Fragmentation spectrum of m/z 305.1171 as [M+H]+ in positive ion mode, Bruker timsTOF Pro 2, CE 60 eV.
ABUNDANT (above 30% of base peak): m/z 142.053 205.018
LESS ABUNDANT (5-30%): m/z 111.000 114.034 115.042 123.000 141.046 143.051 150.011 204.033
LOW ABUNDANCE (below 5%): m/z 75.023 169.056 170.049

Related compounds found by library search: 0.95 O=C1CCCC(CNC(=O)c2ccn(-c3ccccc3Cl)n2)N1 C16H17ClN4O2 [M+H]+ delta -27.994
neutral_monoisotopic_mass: 304.1091
Molecular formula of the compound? C15H17ClN4O
Calc. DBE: 9
Translate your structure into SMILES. CC1CN(C(=O)c2ccn(-c3cccc(Cl)c3)n2)CCN1
Compound: 1-[1-(3-chlorophenyl)-1H-pyrazole-3-carbonyl]-3-methylpiperazine
